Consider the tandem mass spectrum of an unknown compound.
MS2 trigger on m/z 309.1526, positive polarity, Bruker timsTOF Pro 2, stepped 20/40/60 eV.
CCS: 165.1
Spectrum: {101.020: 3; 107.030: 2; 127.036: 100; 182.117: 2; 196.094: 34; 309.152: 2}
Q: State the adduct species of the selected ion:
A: [M+H]+
Q: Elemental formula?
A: C15H18F2N4O
Q: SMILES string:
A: CN(C)c1noc(CN(Cc2ccc(F)cc2F)C2CC2)n1
